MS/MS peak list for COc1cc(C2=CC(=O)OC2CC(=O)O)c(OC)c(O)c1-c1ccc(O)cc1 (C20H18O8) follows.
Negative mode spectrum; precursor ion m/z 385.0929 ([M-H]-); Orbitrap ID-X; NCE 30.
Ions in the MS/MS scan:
341.1009/129 (C19H17O6-)
326.0777/59 (C18H14O6-)
311.0544/52 (C17H11O6-)
297.1115/245 (C18H17O4-)
282.0882/625 (C17H14O4-)
267.0649/1000 (C16H11O4-)
245.0808/55 (C14H13O4-)
95.0136/53 (C5H3O2-)
